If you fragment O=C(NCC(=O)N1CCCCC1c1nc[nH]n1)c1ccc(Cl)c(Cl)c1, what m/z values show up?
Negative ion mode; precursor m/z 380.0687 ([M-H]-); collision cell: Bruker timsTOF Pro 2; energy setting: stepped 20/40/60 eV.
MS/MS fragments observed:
intense (30-100%): [151.099 [C7H11N4-],227.963 [C9H4Cl2NO2-],380.068 [C16H16Cl2N5O2-]]
moderate (5-30%): [99.020 [C3H3N2O2-],183.973 [C8H4Cl2N-],244.989 [C9H7Cl2N2O2-]]
faint (0-5%): [134.073 [C7H8N3-]]
Ion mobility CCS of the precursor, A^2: 185.9
